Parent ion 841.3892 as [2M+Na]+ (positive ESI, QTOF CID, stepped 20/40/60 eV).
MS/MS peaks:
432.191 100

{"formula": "C23H27N3O4"}
